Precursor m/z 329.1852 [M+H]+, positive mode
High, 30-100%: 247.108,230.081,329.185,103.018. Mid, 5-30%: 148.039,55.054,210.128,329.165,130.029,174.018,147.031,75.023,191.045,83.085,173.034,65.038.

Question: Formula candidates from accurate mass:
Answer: C9H22F2N8O3 (-1.1 ppm), C19H24N2O3 (-2.3 ppm), C10H26FN6O3P (-2.7 ppm), C13H29ClN2O5 (+4.3 ppm); 18 CHNOPSFCl formulas within 5 ppm
Question: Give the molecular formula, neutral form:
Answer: C19H24N2O3
Question: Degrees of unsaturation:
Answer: 9
Question: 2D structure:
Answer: CC(C)CN1C(=O)c2ccc(C(=O)NC3CCCCC3)cc2C1=O
Question: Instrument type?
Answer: Orbitrap ID-X, MSn scans merged into one pseudo-MS2
Question: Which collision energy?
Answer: stepped or merged NCE 20/40/45/60
